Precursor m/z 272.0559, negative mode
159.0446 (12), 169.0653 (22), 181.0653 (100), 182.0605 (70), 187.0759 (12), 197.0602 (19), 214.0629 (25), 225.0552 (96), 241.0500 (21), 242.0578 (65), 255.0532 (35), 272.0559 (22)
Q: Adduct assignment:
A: [M-H]-
Q: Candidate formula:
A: C14H11NO5
Q: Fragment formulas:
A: 255.0532 C14H9NO4-, 242.0578 C14H10O4-, 241.0500 C14H9O4-, 225.0552 C14H9O3-, 214.0629 C13H10O3-, 197.0602 C13H9O2-, 181.0653 C13H9O-, 169.0653 C12H9O-
Q: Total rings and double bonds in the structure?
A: 10
Q: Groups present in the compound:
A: ketone, phenol, nitro, benzene ring
Q: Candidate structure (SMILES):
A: Cc1ccc(C(=O)c2cc(O)c(O)c([N+](=O)[O-])c2)cc1
Q: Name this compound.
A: Tolcapone
Q: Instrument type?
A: Orbitrap ID-X
Q: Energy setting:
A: NCE 45
